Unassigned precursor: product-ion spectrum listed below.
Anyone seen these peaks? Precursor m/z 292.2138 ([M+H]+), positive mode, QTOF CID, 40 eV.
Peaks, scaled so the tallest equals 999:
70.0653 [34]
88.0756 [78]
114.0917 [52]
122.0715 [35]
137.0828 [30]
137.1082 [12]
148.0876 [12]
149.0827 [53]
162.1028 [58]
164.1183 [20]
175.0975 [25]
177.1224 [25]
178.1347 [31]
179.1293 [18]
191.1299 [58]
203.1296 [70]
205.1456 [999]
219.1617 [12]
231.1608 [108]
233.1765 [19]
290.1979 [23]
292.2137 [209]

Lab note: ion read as [M+H]+, so M = 292.2138 - 1.0073 = 291.2065 Da.
Against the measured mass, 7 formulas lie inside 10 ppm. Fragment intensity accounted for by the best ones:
C15H25N5O +2.1 ppm, 99%
C13H30N3O2P -3.6 ppm, 90%
C14H30ClN3O -4.2 ppm, 88%
The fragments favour C15H25N5O (+2.1 ppm; RDBE 6).
Sub-formulas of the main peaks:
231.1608 C13H19N4+, loss of C2H7NO
205.1456 C11H17N4+, loss of C4H9NO
203.1296 C11H15N4+, loss of C4H11NO
191.1299 C10H15N4+, loss of C5H11NO
162.1028 C9H12N3+, loss of C6H14N2O
149.0827 C7H9N4+, loss of C8H17NO
122.0715 C6H8N3+, loss of C9H18N2O
114.0917 C6H12NO+, loss of C9H14N4
88.0756 C4H10NO+, loss of C11H16N4
Bond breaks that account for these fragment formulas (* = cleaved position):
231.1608 *CCN(CC*)c1ccnc(N2CCCCC2)n1
162.1028 *c1ccnc(N2CCCCC2)n1
114.0917 *CCN(CC*)CCO
Identified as OCCN1CCN(c2ccnc(N3CCCCC3)n2)CC1 (molecular formula C15H25N5O).
